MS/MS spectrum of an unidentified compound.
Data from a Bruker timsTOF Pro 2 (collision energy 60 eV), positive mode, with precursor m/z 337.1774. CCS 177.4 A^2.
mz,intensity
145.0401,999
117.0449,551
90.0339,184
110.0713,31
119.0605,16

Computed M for [M+H]+: 337.1774 - 1.0073 = 336.1701
42 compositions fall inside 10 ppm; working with C18H20N6O (+0.8 ppm; RDBE 12).
Diagnostic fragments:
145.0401 C8H5N2O+, loss of C10H16N4
117.0449 C7H5N2+, loss of C11H16N4O
110.0713 C5H8N3+, loss of C13H13N3O
90.0339 C6H4N+, loss of C12H17N5O
Pieces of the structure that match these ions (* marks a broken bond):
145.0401 *C(=O)c1cn2ccccc2n1
117.0449 *c1cn2ccccc2n1
110.0713 *Nc1ccc(C)nn1
Result: N-(1-{imidazo[1,2-a]pyridine-2-carbonyl}piperidin-4-yl)-6-methylpyridazin-3-amine | C18H20N6O | Cc1ccc(NC2CCN(C(=O)c3cn4ccccc4n3)CC2)nn1
